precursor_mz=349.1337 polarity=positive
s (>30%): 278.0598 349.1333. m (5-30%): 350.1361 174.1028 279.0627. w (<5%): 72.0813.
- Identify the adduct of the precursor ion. [M+H]+
- Which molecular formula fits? C16H20N4O3S
- What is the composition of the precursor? C16H21N4O3S+
- Give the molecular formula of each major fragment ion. 278.0598 C12H12N3O3S+, 174.1028 C10H12N3+, 72.0813 C4H10N+
- Connectivity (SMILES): Cc1ccccc1-c1nnc(S(=O)(=O)CC(=O)N(C)C2CC2)n1C
- Which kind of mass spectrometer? Bruker timsTOF Pro 2
- Which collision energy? 20 eV
- CCS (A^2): 180.6
